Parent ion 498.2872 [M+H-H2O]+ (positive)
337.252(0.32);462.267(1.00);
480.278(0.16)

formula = C26H45NO7S
fragments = 480.278 C26H42NO5S+, 462.267 C26H40NO4S+, 337.252 C24H33O+
neutral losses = H2O (water) to 480.278, H4O2 (two waters) to 462.267
np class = Terpenoids; Steroids; Cholane steroids
smiles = CC(CCC(=O)NCCS(=O)(=O)O)C1CCC2C3C(O)CC4CC(O)CCC4(C)C3CC(O)C12C
name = Taurocholic acid
instrument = Orbitrap ID-X
collision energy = NCE 15
